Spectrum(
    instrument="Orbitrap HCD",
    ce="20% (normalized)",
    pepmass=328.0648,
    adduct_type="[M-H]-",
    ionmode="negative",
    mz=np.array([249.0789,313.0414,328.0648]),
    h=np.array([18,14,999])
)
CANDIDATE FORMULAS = C17H15NO4S (-0.3 ppm), C7H11ClF3N9O (-2.0 ppm), C18H8FN5O (+2.4 ppm), C11H16N5O3PS (+2.8 ppm), C18H11N5S (-4.4 ppm); 38 CHNOPSFCl formulas within 5 ppm
FORMULA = C17H15NO4S
GROUPS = phenol; methoxy; aniline nitrogen; sulfonamide; benzene ring
SMILES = COc1ccc2cc(S(=O)(=O)Nc3cccc(O)c3)ccc2c1
NAME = N-(3-hydroxyphenyl)-6-methoxy-2-naphthalenesulfonamide
